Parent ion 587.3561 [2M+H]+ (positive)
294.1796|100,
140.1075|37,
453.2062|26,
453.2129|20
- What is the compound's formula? C15H23N3O3
- Ring/double-bond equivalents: 6
- Can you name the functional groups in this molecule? carboxylic acid; amide; piperidine; pyrazole
- Best-matching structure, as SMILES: Cn1cc(CCC(=O)N2CCCCC2CCC(=O)O)cn1
- Instrument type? Bruker timsTOF Pro 2
- Which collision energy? 20/40/60 eV combined
- Collision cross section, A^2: 226.5
